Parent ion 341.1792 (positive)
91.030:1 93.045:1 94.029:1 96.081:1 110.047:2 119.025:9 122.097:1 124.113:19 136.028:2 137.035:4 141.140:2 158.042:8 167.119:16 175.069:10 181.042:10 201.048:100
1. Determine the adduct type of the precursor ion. [M+H]+
2. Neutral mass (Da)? 340.1711
3. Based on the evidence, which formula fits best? C16H22F2N4O2
4. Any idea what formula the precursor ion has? C16H23F2N4O2+
5. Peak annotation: 201.048 C8H7F2N2O2+; 181.042 C8H6FN2O2+; 124.113 C8H14N+
6. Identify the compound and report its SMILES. O=C(Nc1cccc(OCC(F)F)n1)NC1CCN(C2CC2)CC1
7. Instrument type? Bruker timsTOF Pro 2
8. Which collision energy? 40 eV
9. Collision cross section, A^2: 175.2
